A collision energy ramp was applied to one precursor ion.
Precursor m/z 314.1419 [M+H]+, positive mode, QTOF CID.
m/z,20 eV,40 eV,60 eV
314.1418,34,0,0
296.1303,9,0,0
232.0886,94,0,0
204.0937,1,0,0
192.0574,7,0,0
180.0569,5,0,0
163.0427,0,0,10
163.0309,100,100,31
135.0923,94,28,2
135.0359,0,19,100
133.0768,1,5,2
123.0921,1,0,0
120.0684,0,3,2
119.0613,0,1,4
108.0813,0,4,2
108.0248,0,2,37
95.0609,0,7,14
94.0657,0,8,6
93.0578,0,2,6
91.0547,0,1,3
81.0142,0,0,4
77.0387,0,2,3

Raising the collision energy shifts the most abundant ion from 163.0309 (C8H4FN2O+) to 135.0359 (C7H4FN2+).
Molecular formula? C16H16FN5O
What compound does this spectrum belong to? 6-fluoro-4-[2-(1-methyl-1H-pyrazol-4-yl)pyrrolidine-1-carbonyl]-1H-1,3-benzodiazole
What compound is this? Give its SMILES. Cn1cc(C2CCCN2C(=O)c2cc(F)cc3[nH]cnc23)cn1
